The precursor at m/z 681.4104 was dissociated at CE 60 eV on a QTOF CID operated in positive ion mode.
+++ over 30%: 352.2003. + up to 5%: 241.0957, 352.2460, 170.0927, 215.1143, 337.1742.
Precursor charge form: [2M+Na]+. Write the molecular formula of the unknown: C19H27N3O2. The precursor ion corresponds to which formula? C38H54N6NaO4+. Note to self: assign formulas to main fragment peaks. 352.2003 C19H27N3NaO2+; 241.0957 C12H14N2NaO2+. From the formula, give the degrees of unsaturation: 8. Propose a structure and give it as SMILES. COc1ccccc1N1CCC(NC(=O)NCC2CC=CCC2)C1.
